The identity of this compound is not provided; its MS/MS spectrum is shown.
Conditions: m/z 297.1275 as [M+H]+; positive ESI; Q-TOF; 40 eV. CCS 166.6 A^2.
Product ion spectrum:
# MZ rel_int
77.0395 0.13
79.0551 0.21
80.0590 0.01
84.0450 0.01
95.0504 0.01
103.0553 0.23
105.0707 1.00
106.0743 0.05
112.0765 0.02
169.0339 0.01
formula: C14H20N2O3S
smiles: CCc1ccccc1S(=O)(=O)NC1CCNC(=O)CC1
